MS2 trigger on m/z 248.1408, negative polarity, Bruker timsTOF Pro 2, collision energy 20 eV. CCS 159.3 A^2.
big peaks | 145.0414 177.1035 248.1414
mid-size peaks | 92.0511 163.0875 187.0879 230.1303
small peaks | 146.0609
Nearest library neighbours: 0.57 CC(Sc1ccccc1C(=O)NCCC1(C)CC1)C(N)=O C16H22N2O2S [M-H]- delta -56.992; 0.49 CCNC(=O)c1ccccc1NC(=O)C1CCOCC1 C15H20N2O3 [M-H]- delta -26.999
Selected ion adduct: [M-H]-
Exact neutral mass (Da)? 249.1477
Formula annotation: C13H19N3O2
Main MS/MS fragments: 177.1035 C10H13N2O-; 163.0875 C9H11N2O-; 145.0414 C8H5N2O-
Canonical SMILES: CCCNC(=O)c1ccccc1NC(=O)C(C)N
Exam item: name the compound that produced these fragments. 2-(2-aminopropanamido)-N-propylbenzamide
